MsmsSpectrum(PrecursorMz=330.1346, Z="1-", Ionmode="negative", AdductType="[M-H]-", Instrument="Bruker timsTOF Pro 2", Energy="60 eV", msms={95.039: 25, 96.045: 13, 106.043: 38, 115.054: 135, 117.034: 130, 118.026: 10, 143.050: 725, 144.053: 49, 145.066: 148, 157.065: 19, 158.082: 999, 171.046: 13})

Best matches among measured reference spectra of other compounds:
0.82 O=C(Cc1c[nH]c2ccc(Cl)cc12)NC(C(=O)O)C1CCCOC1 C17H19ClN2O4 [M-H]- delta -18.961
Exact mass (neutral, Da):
331.1420
Determine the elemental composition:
C18H21NO5
What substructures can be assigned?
carboxylic acid, amide, benzene ring, furan
Top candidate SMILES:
CC(C(=O)N(CC(=O)O)C1CCOCC1)c1cc2ccccc2o1
